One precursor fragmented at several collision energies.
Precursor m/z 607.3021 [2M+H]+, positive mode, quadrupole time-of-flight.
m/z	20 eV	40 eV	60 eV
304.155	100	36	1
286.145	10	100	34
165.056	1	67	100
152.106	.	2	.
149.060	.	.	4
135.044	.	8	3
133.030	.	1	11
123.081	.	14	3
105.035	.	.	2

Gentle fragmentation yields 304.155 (C17H22NO4+) as the main ion, while stronger fragmentation makes 165.056 (C9H9O3+) the main ion.
FRAGMENTS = 304.155 C17H22NO4+, 286.145 C17H20NO3+, 165.056 C9H9O3+, 133.030 C8H5O2+, 123.081 C8H11O+
FORMULA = C17H21NO4
SMILES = COc1ccc(CNC(=O)C2C3CCCCC32)cc1C(=O)O
